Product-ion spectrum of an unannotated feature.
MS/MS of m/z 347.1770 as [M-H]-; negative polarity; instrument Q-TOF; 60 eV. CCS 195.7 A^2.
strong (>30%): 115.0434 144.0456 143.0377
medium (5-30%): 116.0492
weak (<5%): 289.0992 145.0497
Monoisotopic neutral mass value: 348.1838. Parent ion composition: C22H23N2O2-. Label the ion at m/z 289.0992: C18H13N2O2-. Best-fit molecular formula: C22H24N2O2. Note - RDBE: 12. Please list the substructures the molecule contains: amide; benzene ring; pyridine. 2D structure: CCc1ccc(C(NC(=O)c2cc3ccccc3[nH]c2=O)C(C)C)cc1.
